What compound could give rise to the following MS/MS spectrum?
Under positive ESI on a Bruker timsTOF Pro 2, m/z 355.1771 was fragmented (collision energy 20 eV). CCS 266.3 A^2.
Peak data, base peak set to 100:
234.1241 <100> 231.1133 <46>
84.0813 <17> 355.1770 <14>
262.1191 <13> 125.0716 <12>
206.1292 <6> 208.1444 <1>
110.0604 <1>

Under [M+H]+, neutral M equals 355.1771 - 1.0073 = 354.1698 Da.
How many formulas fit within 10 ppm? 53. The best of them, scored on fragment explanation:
C12H22N10OS -0.1 ppm, 100%
C16H23FN4O4 -1.4 ppm, 100%
C19H22N4O3 +1.8 ppm, 100%
C17H27N2O4P -2.9 ppm, 100%
C14H23ClN8O +4.2 ppm, 100%
Rather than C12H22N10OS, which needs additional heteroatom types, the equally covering C19H22N4O3 is selected (+1.8 ppm, RDBE 11).
Annotated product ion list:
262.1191 C13H16N3O3+, loss of C6H7N
234.1241 C12H16N3O2+, loss of C7H7NO
231.1133 C13H15N2O2+, loss of C6H8N2O
206.1292 C11H16N3O+, loss of C8H7NO2
125.0716 C6H9N2O+, loss of C13H14N2O2
84.0813 C5H10N+, loss of C14H13N3O3; tetrahydropyridinium (piperidine type)
ID: O=C(Nc1ccccc1)C(=O)N1CCCCC1c1nnc(C2CCC2)o1  FORMULA: C19H22N4O3
